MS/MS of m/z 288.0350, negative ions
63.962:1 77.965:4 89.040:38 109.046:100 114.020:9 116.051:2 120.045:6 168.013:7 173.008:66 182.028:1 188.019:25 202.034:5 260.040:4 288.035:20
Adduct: [M-H]-
Formula: C11H12FNO5S
Precursor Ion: C11H11FNO5S-
Fragments: 260.040 C10H11FNO4S-; 202.034 C8H9FNO2S-; 188.019 C7H7FNO2S-; 173.008 C7H6FO2S-; 168.013 C7H6NO2S-; 114.020 C4H4NO3-; 109.046 C7H6F-; 77.965 NO2S-
Neutral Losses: CO (carbon monoxide) to 260.040
Rdbe: 6
Smiles: Cc1cccc(F)c1S(=O)(=O)N1CC(O)(C(=O)O)C1
Instrument: Bruker timsTOF Pro 2
Collision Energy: 20/40/60 eV combined
Ccs: 156.4
